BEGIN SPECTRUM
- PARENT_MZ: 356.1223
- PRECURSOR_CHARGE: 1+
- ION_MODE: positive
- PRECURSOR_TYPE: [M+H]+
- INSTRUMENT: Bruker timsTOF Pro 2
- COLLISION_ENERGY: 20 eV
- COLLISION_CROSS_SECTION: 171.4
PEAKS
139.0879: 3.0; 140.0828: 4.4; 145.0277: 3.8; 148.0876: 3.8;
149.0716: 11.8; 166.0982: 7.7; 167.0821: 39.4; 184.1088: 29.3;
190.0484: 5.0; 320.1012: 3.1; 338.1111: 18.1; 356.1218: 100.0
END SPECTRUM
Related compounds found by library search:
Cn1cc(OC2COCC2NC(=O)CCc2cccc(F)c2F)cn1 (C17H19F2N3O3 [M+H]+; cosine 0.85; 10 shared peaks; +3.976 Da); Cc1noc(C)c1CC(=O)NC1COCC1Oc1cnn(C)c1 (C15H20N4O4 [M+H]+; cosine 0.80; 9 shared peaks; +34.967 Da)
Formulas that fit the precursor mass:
C16H16F3N3O3 (+1.8 ppm), C13H23ClF5NS (-2.7 ppm), C20H19FNO2P (+3.6 ppm), C11H19F2N5O4S (+6.9 ppm); 87 CHNOPSFCl formulas within 10 ppm
What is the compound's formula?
C16H16F3N3O3
How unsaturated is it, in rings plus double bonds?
9
Propose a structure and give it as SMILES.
Cn1cc(OC2COCC2NC(=O)Cc2cc(F)c(F)cc2F)cn1
